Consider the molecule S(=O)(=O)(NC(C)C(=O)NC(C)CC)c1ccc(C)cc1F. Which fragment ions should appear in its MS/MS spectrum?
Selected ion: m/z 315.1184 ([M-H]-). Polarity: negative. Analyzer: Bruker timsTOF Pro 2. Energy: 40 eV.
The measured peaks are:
+++ (above 30% of base peak): 109.0463, 168.0126, 188.0188. ++ (5-30%): 77.9657, 124.0563, 155.0174, 173.0074, 194.0278.
Collision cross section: 173.2
